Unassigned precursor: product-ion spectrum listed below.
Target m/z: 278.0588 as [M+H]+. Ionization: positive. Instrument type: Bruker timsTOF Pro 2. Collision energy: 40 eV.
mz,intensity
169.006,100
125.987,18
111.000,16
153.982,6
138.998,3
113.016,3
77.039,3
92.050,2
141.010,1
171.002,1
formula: C14H12ClNO3
smiles: COc1cc(Cl)ccc1C(=O)OCc1ccccn1
